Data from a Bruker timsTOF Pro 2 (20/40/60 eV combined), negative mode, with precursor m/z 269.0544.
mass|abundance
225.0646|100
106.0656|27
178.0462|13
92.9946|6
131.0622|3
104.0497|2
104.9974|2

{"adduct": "[M-H]-", "formula": "C12H9F3N2O2", "smiles": "Cc1ccc(-n2ncc(C(=O)O)c2C(F)(F)F)cc1", "name": "1-(4-methylphenyl)-5-(trifluoromethyl)-1H-pyrazole-4-carboxylic acid"}
